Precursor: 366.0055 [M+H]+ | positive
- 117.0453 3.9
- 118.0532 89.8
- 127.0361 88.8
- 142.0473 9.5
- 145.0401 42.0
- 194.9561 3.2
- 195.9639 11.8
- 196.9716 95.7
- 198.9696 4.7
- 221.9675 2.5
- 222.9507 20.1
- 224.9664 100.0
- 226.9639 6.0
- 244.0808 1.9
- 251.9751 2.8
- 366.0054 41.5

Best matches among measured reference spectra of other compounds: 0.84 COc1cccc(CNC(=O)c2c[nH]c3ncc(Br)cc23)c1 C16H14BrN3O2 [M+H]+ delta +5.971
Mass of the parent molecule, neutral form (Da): 364.9975
Formula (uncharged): C15H10BrF2N3O
Interpreted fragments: 224.9664 C8H6BrN2O+, 222.9507 C8H4BrN2O+, 145.0401 C8H5N2O+, 142.0473 C7H6F2N+, 127.0361 C7H5F2+, 117.0453 C7H5N2+
Give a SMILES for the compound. O=C(NCc1cc(F)ccc1F)c1c[nH]c2ncc(Br)cc12
Which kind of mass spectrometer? Bruker timsTOF Pro 2
Which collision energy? 40 eV
Collision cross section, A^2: 181.9
